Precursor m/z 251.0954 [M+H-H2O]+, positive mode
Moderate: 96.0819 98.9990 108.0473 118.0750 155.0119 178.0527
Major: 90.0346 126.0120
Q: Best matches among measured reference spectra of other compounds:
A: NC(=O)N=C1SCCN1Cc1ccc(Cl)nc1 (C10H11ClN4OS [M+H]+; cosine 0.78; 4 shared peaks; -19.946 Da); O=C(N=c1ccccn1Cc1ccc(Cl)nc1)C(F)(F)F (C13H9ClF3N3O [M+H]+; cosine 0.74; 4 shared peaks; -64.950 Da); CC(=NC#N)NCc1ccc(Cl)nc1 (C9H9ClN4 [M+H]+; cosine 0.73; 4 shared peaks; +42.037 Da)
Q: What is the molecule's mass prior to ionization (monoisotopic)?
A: 268.0979
Q: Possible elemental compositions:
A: C11H16N4O2S (-2.6 ppm), C13H17ClN2O2 (+3.1 ppm), C9H21N2O3PS (-8.8 ppm), C10H21ClN2O2S (-9.5 ppm), C14H12N4O2 (+9.9 ppm); 24 CHNOPSFCl formulas within 10 ppm
Q: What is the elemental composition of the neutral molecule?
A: C13H17ClN2O2
Q: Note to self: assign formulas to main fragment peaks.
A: 155.0119 C7H6ClNO+; 126.0120 C6H5ClN+; 96.0819 C6H10N+; 90.0346 C6H4N+
Q: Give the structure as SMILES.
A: C(=O)(c1cc(Cl)c(C)cn1)N(C)CC(O)C1CC1
Q: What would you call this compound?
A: 4-chloro-N-(2-cyclopropyl-2-hydroxyethyl)-N,5-dimethylpyridine-2-carboxamide
Q: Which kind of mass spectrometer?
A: Bruker timsTOF Pro 2
Q: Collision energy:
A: 40 eV
Q: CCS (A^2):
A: 161.7
